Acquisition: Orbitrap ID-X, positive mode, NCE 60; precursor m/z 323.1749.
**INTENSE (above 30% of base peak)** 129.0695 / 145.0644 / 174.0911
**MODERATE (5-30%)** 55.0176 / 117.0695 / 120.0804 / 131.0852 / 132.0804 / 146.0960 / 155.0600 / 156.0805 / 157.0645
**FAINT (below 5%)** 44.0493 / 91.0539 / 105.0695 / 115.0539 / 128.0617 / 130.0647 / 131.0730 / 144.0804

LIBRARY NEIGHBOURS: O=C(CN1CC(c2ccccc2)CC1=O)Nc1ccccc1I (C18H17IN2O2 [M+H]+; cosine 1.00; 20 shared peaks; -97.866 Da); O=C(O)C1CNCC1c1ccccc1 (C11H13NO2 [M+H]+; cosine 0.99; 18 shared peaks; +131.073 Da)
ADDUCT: [M+H]+
FORMULA: C20H22N2O2
SMILES: Cc1ccc(NC(=O)CN2CC(c3ccccc3)CC2=O)cc1C
NAME: N-(3,4-dimethylphenyl)-2-(2-oxo-4-phenyl-1-pyrrolidinyl)acetamide
